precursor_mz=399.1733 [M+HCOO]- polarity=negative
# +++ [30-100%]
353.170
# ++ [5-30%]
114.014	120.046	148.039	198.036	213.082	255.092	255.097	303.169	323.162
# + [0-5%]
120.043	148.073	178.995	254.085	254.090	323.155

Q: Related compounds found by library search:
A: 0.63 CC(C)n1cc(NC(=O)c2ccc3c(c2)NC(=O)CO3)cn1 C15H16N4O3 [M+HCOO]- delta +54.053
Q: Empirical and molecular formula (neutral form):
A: C18H24F2N2O3
Q: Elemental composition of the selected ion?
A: C19H25F2N2O5-
Q: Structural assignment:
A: O=C(NCc1cccc(OC(F)F)c1)C1COCCN1C1CCCC1
Q: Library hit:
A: 4-cyclopentyl-N-{[3-(difluoromethoxy)phenyl]methyl}morpholine-3-carboxamide
Q: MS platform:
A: Bruker timsTOF Pro 2
Q: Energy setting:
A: 40 eV
Q: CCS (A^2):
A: 187.6
